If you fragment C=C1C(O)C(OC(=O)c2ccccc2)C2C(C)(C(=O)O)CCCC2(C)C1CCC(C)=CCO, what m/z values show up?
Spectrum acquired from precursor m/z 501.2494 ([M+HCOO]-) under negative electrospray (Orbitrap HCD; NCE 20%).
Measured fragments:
strong (>30%): 60.9928 121.0293 [C7H5O2-] 253.1952 [C19H25-] 271.2053 [C19H27O-] 333.2048 [C20H29O4-]
